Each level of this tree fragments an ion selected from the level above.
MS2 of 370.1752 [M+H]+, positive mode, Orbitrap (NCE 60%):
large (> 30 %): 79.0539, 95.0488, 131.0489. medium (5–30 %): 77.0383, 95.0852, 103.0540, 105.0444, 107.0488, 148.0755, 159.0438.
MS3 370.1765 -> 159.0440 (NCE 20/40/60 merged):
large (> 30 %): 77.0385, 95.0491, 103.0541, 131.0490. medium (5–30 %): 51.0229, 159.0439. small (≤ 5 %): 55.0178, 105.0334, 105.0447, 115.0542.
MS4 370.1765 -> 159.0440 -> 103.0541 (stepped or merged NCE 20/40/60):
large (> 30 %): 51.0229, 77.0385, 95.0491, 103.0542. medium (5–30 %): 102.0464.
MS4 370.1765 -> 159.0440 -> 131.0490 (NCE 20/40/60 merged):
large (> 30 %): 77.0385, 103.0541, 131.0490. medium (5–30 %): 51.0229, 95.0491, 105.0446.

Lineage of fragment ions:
C20H24N3O4+ -(C10H17N3O2)-> C10H7O2+ -(C2O2)-> C8H7+
C20H24N3O4+ -(C10H17N3O2)-> C10H7O2+ -(CO)-> C9H7O+
FORMULA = C20H23N3O4
SMILES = N#CC1(CCCN2C(=O)NC3(CCOc4ccccc43)C2=O)CCOCC1
